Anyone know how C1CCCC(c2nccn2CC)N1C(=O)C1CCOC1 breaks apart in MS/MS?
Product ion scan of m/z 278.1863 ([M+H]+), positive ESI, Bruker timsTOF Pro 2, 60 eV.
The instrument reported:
strong (>30%): 69.045 [C3H5N2+] 84.081 [C5H10N+] 97.076 [C5H9N2+] 107.061 [C6H7N2+] 135.092 [C8H11N2+]
medium (5-30%): 81.045 [C4H5N2+] 82.053 [C4H6N2+] 106.053 [C6H6N2+] 109.076 [C6H9N2+] 119.061 [C7H7N2+] 121.076 [C7H9N2+] 163.124 [C10H15N2+]
